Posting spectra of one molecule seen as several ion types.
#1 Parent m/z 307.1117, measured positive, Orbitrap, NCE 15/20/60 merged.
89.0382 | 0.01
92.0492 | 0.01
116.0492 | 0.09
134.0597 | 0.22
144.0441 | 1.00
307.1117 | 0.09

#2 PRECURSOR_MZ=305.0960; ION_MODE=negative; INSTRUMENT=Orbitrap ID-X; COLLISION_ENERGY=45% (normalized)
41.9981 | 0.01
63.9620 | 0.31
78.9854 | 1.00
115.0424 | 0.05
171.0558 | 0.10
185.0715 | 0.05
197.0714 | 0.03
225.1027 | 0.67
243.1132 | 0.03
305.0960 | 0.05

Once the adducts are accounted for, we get 306.1044 from 307.1117 as [M+H]+; 306.1033 from 305.0960 as [M-H]-.
Q: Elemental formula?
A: C15H18N2O3S
Q: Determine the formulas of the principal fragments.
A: from the [M-H]- precursor, 225.1027 C14H13N2O-, 185.0715 C11H9N2O-, 171.0558 C10H7N2O-, 78.9854 CH3O2S-, 63.9620 O2S-
Q: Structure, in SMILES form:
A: CS(=O)(=O)C1CCCN(C(=O)c2ccc3cc[nH]c3c2)C1
